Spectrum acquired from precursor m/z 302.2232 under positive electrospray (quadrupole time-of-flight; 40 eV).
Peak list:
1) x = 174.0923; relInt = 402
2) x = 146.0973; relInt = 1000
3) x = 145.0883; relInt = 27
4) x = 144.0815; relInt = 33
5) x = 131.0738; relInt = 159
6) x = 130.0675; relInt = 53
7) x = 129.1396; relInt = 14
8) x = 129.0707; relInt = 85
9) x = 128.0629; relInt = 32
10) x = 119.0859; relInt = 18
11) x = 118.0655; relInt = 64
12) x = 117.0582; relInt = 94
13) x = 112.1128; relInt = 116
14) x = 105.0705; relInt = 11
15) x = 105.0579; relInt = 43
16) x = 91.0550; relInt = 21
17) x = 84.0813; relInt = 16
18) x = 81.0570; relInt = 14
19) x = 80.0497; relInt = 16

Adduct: [M+H]+
Precursor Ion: C18H28N3O+
Formula: C18H27N3O
Rdbe: 7
Groups: amide, tertiary amine, piperidine
Smiles: CCN1CCCC(NC(=O)c2cc(C3CC3)[nH]c2C2CC2)C1
Name: 2,5-dicyclopropyl-N-(1-ethylpiperidin-3-yl)-1H-pyrrole-3-carboxamide
